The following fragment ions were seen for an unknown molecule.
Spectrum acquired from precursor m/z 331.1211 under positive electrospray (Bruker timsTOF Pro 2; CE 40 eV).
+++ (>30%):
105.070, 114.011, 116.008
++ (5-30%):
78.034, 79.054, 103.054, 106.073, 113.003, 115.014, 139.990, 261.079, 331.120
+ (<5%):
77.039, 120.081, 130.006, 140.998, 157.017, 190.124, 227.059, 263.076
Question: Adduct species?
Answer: [M+H]+
Question: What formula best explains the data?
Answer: C18H19ClN2O2
Question: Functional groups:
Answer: amide, benzene ring, pyridine, aryl chloride
Question: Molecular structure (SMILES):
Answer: O=C(c1ccncc1Cl)N(CCc1ccccc1)C1CCOC1
